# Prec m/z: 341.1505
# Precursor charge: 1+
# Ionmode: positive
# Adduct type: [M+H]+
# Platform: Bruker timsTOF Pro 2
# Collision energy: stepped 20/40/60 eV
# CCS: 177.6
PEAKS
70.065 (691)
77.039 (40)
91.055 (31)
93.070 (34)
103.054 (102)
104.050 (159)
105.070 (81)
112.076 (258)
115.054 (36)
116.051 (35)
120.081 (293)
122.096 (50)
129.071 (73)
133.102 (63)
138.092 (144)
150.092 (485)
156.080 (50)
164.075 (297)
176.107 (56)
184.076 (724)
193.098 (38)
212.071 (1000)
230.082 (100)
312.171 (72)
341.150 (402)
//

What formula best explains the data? C19H20N2O4. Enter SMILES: CC(=O)N1CCC(OC(=O)c2nc(-c3ccccc3)oc2C2CC2)C1.
